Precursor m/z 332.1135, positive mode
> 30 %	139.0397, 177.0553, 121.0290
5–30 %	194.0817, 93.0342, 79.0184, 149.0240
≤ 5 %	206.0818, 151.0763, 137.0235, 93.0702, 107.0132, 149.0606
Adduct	[M+H]+
Candidate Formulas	C17H17NO6 (+1.9 ppm), C11H18F4N3O2P (-3.2 ppm), C11H19F2NO8 (-5.0 ppm), C10H20ClF2N5OS (+5.2 ppm), C16H18N3O3P (-7.1 ppm); 59 CHNOPSFCl formulas within 10 ppm
Formula	C17H17NO6
Smiles	c1cc2c(cc1C(=O)NCc1cc(C(=O)O)c(C)o1)OCCCO2
Instrument	Bruker timsTOF Pro 2
Collision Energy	stepped 20/40/60 eV
Ccs	183.0
